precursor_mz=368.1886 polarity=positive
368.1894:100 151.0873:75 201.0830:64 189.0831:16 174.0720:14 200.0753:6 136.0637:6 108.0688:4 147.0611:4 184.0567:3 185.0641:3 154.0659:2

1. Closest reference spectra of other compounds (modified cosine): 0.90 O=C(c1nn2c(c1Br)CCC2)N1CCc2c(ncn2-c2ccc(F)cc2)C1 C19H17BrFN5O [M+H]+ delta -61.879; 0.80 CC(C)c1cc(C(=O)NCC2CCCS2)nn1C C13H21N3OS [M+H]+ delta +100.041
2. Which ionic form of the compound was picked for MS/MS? [M+H]+
3. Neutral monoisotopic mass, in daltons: 367.1808
4. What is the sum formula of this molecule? C20H22FN5O
5. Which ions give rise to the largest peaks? 201.0830 C12H10FN2+; 189.0831 C11H10FN2+; 151.0873 C8H11N2O+
6. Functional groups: amide, benzene ring, imidazole, pyrazole, aryl fluoride
7. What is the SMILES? CC(C)c1cc(C(=O)N2CCc3c(ncn3-c3ccc(F)cc3)C2)nn1C
8. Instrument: Bruker timsTOF Pro 2
9. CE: 20/40/60 eV combined
10. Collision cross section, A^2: 197.7
